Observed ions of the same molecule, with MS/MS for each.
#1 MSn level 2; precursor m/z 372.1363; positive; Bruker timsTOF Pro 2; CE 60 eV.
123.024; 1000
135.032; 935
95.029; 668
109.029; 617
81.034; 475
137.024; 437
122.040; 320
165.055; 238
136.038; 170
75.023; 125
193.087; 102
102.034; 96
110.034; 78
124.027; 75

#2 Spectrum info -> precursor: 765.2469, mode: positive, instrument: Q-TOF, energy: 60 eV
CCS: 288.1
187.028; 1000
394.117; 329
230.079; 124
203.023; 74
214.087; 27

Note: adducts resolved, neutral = 371.1290 from 372.1363 as [M+H]+, 371.1288 from 765.2469 as [2M+Na]+.
FORMULA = C19H18FN3O4
FRAGMENTS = from the [2M+Na]+ precursor, 394.117 C19H18FN3NaO4+
NAME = N-[4-(3,4-diethoxyphenyl)-1,2,5-oxadiazol-3-yl]-2-fluorobenzamide
SMILES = CCOc1ccc(-c2nonc2NC(=O)c2ccccc2F)cc1OCC
